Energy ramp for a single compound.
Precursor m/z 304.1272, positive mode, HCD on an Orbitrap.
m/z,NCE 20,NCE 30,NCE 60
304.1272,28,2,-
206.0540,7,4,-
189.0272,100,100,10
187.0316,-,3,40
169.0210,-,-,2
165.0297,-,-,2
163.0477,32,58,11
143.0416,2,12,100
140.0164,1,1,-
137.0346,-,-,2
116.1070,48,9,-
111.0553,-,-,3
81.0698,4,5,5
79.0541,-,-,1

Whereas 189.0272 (C7H4F3N2O+) is the most intense fragment under gentle conditions, 143.0416 (C6H5F2N2+) prevails under harsh ones.
{"adduct": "[M+H]+", "fragments": "189.0272 C7H4F3N2O+; 163.0477 C6H6F3N2+; 143.0416 C6H5F2N2+; 116.1070 C6H14NO+", "formula": "C13H16F3N3O2", "smiles": "O=C(Nc1ccc(C(F)(F)F)nc1)NC1(CO)CCCC1", "name": "3-[1-(hydroxymethyl)cyclopentyl]-1-[6-(trifluoromethyl)pyridin-3-yl]urea"}
